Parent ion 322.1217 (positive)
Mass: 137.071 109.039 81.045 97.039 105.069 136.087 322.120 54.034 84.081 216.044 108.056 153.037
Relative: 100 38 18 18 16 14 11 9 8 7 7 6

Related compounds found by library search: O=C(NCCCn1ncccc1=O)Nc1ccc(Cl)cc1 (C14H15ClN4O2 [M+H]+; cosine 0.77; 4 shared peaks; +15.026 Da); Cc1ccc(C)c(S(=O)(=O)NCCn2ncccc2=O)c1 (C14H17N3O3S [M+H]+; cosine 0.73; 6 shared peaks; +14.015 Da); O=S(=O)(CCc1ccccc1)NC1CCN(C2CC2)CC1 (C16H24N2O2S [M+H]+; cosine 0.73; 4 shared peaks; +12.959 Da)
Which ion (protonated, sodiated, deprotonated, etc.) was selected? [M+H]+
Formula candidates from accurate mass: C15H19N3O3S (-0.9 ppm), C9H18F3N3O6 (-1.1 ppm), C7H21ClFN7O2S (-1.8 ppm), C23H15NO (-2.9 ppm), C10H22F3N3OS2 (-3.8 ppm); 27 CHNOPSFCl formulas within 5 ppm
Write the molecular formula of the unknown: C15H19N3O3S
Fragment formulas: 137.071 C7H9N2O+; 109.039 C5H5N2O+; 105.069 C8H9+; 97.039 C4H5N2O+; 81.045 C4H5N2+
Compound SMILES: Cc1ccc(S(=O)(=O)NCCCn2ncccc2=O)c(C)c1
Instrument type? Orbitrap ID-X, MSn scans merged into one pseudo-MS2
Energy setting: merged NCE 20/30/40/60
